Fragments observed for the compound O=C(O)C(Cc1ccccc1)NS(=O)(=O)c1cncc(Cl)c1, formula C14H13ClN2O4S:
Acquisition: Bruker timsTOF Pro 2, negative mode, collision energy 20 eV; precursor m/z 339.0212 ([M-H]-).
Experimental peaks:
111.9954: 7.2 <C5H3ClN->
175.9577: 100.0 <C5H3ClNO2S->
190.9692: 31.4 <C5H4ClN2O2S->
339.0223: 76.7 <C14H12ClN2O4S->
